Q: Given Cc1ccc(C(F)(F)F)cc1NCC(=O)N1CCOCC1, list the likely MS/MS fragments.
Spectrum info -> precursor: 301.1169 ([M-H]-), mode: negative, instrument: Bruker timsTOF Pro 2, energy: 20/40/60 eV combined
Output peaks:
232.059 100
188.070 21 C9H9F3N-
186.053 4 C9H7F3N-
184.040 8
168.063 26 C9H8F2N-
